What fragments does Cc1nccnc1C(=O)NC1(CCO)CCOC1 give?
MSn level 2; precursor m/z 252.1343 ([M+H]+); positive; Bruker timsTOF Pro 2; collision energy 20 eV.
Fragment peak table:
moderate: 79.055 93.045 234.124
major: 97.065 115.076 121.040 138.067 252.135
Collision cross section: 154.1
